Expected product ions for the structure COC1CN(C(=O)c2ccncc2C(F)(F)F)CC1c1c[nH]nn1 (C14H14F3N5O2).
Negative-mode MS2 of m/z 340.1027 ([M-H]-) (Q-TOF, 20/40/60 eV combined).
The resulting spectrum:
dominant [>30%]:
146.023, 308.077, 340.103
intermediate [5-30%]:
161.047, 252.076
minor [<5%]:
118.041, 126.016, 133.041
Collision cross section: 171.7
